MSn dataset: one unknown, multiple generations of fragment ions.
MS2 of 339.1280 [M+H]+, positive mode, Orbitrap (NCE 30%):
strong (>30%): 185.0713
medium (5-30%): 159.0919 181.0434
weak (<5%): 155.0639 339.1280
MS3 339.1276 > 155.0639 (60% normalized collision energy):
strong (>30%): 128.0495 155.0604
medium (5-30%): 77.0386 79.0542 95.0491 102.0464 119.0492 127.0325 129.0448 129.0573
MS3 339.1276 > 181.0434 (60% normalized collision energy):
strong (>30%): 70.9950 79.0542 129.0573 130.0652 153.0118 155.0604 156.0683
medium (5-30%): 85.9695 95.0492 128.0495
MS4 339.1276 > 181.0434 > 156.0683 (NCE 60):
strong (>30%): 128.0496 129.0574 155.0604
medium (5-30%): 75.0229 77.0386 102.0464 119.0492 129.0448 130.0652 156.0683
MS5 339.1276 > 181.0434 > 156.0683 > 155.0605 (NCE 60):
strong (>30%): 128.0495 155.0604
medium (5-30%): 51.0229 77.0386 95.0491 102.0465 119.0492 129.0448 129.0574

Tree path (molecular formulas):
C18H19N4OS+ -(C11H8N2O)-> C7H11N2S+
C18H19N4OS+ -(C10H10N2)-> C8H9N2OS+
{"formula": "C18H18N4OS", "smiles": "c1ccn(Cc2ccncc2)c1C(=O)Nc1nc2c(s1)CCCC2"}
